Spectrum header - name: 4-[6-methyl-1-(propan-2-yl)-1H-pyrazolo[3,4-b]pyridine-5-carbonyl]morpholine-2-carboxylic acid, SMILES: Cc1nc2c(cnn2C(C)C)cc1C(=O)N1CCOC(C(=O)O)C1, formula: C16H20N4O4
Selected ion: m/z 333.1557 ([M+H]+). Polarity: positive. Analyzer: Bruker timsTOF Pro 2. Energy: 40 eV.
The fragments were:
strong (>30%): 160.051 [C8H6N3O+]
medium (5-30%): 132.056 [C7H6N3+] 162.067 [C8H8N3O+] 202.098 [C11H12N3O+] 291.109 [C13H15N4O4+]
weak (<5%): 263.115 [C12H15N4O3+] 333.156 [C16H21N4O4+]
